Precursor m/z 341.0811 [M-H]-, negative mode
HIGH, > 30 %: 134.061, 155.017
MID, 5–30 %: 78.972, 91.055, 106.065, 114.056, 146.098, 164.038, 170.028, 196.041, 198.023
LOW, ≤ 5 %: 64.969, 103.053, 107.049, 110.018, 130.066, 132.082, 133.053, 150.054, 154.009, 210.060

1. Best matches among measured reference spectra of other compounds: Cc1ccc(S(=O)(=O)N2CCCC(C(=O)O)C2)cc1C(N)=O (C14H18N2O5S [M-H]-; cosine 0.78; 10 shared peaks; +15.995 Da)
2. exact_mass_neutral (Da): 342.0886
3. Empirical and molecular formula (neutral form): C14H18N2O6S
4. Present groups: carboxylic acid, amide, sulfonamide, benzene ring, morpholine
5. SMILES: Cc1cc(C(N)=O)cc(S(=O)(=O)N2CCOCC2CC(=O)O)c1
6. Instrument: Bruker timsTOF Pro 2
7. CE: 60 eV
8. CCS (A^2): 173.3
